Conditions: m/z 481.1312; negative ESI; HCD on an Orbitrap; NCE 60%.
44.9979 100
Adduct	[M+HCOO]-
Candidate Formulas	C20H25ClN4O3S (-1.4 ppm), C14H24ClF3N4O6 (-1.5 ppm), C13H28Cl2FN6O3P (+1.9 ppm); 127 CHNOPSFCl formulas within 5 ppm
Formula	C20H25ClN4O3S
Smiles	CCN1CCCn2cc(S(=O)(=O)N3CCN(c4ccc(Cl)cc4)CC3)cc2C1=O
Name	8-{[4-(4-CHLOROPHENYL)PIPERAZIN-1-YL]SULFONYL}-2-ETHYL-1H,2H,3H,4H,5H-PYRROLO[1,2-A][1,4]DIAZEPIN-1-ONE
